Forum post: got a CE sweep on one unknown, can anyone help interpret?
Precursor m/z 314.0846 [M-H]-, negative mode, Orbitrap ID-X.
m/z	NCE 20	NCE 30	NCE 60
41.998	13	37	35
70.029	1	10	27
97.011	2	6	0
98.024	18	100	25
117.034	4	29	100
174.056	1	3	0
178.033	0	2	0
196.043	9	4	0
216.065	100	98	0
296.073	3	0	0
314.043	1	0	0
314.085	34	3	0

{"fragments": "216.065 C12H10NO3-, 98.024 C4H4NO2-, 70.029 C3H4NO-, 41.998 CNO-", "formula": "C17H17NO3S", "smiles": "CC(O)(CNC(=O)c1cc2ccccc2o1)Cc1ccsc1"}
